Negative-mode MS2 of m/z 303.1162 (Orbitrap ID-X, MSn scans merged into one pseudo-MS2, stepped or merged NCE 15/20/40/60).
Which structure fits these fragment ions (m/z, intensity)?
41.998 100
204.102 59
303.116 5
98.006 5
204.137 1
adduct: [M-H]-
formula: C16H20N2O2S
fragments: 98.006 C4H4NS-; 41.998 CNO-
groups: alcohol, urea, benzene ring, thiophene
smiles: CC(O)(CCc1ccccc1)CNC(=O)Nc1cccs1
